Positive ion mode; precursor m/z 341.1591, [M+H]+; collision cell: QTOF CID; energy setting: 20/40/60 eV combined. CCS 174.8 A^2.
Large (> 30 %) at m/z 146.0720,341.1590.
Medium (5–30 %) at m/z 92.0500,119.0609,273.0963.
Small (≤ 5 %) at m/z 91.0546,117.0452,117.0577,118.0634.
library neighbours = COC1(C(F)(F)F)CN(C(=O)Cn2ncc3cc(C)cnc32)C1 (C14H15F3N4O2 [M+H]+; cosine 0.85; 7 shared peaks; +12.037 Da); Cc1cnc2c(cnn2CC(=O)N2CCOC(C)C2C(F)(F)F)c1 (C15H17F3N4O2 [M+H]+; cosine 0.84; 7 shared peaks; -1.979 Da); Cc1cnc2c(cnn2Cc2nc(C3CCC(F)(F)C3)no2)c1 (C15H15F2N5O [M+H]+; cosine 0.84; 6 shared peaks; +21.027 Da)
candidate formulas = C16H19F3N4O (+2.1 ppm), C15H24ClF3N2O (-3.2 ppm), C13H28N2O4S2 (+8.2 ppm), C16H25N2O4P (-9.9 ppm); 50 CHNOPSFCl formulas within 10 ppm
formula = C16H19F3N4O
smiles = n1(CC(=O)N(CC(F)(F)F)C2CCCC2)ncc2cc(C)cnc21
